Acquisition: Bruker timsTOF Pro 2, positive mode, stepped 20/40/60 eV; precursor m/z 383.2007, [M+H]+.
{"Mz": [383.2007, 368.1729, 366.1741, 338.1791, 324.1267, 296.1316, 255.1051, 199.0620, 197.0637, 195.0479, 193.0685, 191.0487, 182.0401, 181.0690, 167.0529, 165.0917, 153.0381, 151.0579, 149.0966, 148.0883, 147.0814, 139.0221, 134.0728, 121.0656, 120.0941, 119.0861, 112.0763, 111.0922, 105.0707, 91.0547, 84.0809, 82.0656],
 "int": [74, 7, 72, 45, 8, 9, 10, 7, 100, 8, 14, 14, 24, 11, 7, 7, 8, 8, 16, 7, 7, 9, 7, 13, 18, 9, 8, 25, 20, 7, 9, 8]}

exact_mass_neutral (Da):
382.1926
Possible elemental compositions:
C20H26N6S (-1.4 ppm), C19H30N2O4S (+2.1 ppm), C18H32ClFO5 (+3.1 ppm), C20H23FN6O (+4.4 ppm), C12H27FN8O3S (+6.1 ppm); 67 CHNOPSFCl formulas within 10 ppm
Write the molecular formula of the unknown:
C19H30N2O4S
What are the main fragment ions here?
366.1741 C19H28NO4S+; 338.1791 C18H28NO3S+; 197.0637 C10H13O2S+
Determine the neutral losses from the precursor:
H3N (ammonia) to 366.1741; CH3NO (formamide (or NH3 + CO)) to 338.1791
Structure, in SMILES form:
CCCOc1cc(C)c(C(C)C)cc1S(=O)(=O)N1CCC(C(N)=O)CC1
